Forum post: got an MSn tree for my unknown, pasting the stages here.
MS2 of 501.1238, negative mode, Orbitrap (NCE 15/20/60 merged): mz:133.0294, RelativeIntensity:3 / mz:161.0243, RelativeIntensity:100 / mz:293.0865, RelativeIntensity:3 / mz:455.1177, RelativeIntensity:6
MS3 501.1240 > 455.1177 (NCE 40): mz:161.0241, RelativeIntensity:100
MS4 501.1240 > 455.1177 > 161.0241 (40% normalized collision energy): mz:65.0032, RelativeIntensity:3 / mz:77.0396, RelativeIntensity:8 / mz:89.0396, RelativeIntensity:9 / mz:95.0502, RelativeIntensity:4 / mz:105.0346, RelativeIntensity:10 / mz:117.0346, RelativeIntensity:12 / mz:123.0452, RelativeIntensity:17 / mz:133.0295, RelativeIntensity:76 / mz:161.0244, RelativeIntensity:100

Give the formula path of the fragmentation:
C21H25O14- -(CH2O2)-> C20H23O12- -(C11H18O9)-> C9H5O3-
1. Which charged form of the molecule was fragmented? [M+HCOO]-
2. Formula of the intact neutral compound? C20H24O12
3. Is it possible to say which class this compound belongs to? Coumarin glycosides
4. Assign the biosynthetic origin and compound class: Shikimates and Phenylpropanoids; Coumarins
5. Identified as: apiosylskimmin
6. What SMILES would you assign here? O=c1ccc2ccc(OC3OC(COC4OCC(O)(CO)C4O)C(O)C(O)C3O)cc2o1
7. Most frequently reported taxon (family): Apiaceae
